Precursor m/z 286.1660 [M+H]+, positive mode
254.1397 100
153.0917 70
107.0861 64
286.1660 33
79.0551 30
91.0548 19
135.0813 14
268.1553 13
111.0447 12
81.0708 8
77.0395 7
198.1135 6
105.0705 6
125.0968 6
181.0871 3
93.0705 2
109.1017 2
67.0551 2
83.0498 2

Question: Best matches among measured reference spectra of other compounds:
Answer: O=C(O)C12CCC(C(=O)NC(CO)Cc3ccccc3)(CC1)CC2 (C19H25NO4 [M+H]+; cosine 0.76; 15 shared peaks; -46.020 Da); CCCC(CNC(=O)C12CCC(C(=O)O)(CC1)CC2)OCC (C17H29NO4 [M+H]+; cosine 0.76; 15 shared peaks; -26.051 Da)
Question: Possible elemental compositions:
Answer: C14H23NO5 (+3.9 ppm), C12H25F2NO2S (+4.6 ppm), C12H20FN5O2 (-4.8 ppm), C8H24N5O4P (+7.5 ppm), C15H24FNOS (+8.6 ppm); 14 CHNOPSFCl formulas within 10 ppm
Question: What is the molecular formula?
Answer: C14H23NO5
Question: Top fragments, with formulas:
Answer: 254.1397 C13H20NO4+; 153.0917 C9H13O2+; 107.0861 C8H11+
Question: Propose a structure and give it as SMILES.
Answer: C(CO)(CNC(=O)C12CCC(C(=O)O)(CC1)CC2)OC
Question: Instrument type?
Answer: Bruker timsTOF Pro 2
Question: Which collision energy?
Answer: 20/40/60 eV combined
Question: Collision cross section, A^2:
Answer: 167.9
